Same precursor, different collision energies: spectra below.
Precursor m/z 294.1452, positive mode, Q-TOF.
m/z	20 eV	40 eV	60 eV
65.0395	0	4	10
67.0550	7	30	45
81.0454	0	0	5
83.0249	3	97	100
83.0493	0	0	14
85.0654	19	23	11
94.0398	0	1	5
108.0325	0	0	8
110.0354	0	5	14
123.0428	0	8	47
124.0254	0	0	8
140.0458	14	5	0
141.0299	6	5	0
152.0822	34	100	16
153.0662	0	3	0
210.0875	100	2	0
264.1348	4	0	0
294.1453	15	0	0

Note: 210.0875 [C9H12N3O3+] is the top peak at low CE, replaced by 83.0249 [C3H3N2O+] once the energy is high.
1. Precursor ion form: [M+H]+
2. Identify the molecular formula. C14H19N3O4
3. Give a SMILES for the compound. CCCc1nc(-c2noc(COC3CCOCC3)n2)co1
